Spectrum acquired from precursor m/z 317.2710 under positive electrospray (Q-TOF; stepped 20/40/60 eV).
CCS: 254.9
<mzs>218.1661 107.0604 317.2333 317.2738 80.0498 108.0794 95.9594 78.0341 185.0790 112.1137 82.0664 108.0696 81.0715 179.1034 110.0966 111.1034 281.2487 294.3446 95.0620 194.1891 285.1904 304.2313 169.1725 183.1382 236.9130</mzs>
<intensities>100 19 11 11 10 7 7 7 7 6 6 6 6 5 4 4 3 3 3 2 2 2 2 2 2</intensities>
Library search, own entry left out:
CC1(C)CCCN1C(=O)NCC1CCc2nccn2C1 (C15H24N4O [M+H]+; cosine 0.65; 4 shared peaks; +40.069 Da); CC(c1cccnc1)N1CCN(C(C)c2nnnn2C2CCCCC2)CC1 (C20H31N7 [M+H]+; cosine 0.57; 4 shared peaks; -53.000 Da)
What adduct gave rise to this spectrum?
[M+H]+
exact_mass_neutral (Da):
316.2627
Candidate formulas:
C16H33FN4O (-0.4 ppm), C19H32N4 (+3.2 ppm), C18H36O4 (+7.5 ppm); 5 CHNOPSFCl formulas within 10 ppm
From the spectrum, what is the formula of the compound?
C19H32N4
Annotated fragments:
218.1661 C13H20N3+; 108.0794 C7H10N+; 107.0604 C6H7N2+; 80.0498 C5H6N+; 78.0341 C5H4N+
Identify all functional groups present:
tertiary amine; pyridine; piperidine
Proposed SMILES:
CC1CCCCN1CCC1CCN(Cc2ccnc(N)c2)CC1
